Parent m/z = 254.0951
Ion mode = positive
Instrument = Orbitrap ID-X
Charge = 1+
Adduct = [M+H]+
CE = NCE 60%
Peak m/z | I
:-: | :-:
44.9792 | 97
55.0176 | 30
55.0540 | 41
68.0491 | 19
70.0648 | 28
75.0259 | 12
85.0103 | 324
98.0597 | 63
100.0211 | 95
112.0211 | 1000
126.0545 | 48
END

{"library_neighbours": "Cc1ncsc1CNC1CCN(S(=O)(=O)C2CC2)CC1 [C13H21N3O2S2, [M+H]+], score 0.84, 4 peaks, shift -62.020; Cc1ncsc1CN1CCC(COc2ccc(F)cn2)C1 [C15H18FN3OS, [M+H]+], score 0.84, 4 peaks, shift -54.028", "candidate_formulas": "C10H17ClFNO3 (-1.1 ppm), C8H13F2N3O4 (+1.6 ppm), C11H15N3O2S (-2.7 ppm), C13H16ClNO2 (+3.4 ppm), C12H16NO3P (+4.1 ppm); 9 CHNOPSFCl formulas within 5 ppm", "formula": "C11H15N3O2S", "fragments": "126.0545 C6H8NO2+, 112.0211 C5H6NS+, 100.0211 C4H6NS+, 98.0597 C5H8NO+, 55.0540 C4H7+, 55.0176 C3H3O+", "smiles": "Cc1ncsc1CNC(=O)C1CCNC(=O)C1"}
